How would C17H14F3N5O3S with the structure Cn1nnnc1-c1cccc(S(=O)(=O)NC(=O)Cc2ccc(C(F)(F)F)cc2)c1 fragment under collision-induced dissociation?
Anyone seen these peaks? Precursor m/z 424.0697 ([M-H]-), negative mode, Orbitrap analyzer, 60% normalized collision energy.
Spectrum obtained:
BEGIN PEAKS
41.9981: 47% "CNO-"
117.0457: 25%
131.0484: 100%
158.0355: 15%
159.0422: 91% "C8H6F3-"
181.0072: 39%
195.0103: 24%
210.0342: 14%
END PEAKS
